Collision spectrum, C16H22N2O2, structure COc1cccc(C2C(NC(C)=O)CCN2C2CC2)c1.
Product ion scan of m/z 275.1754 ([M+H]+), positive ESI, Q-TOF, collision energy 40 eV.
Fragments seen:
high [> 30 %]: 70.066; 121.065; 129.070; 144.057; 159.080; 164.107; 176.108; 216.139 | mid [5–30 %]: 91.055; 116.063; 127.055; 128.062; 135.078; 147.078; 150.092; 158.072; 161.086; 200.108; 201.115
Collision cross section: 165.5
